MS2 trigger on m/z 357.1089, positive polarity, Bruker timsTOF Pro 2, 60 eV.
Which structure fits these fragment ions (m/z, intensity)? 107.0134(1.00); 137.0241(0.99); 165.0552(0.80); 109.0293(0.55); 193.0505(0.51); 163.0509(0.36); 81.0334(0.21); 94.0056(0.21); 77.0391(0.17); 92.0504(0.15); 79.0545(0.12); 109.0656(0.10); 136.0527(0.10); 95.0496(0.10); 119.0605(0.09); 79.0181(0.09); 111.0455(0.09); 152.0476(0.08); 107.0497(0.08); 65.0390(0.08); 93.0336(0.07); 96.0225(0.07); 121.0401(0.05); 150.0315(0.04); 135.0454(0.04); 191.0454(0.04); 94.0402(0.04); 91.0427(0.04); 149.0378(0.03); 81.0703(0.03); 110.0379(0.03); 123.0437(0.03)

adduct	[M+H]+
formula	C18H16N2O6
smiles	O=C(Nc1ccc2c(c1)oc(=O)n2C)c1cc(OC)c2c(c1)OCCO2
